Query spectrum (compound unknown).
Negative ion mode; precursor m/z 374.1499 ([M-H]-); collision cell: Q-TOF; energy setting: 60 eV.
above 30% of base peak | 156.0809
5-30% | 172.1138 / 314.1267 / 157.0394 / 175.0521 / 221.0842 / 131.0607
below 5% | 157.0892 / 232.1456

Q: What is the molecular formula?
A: C22H21N3O3
Q: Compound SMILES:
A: CC(C)(C)c1ccc2cc(C(=O)OCc3cc(=O)n4ccccc4n3)[nH]c2c1
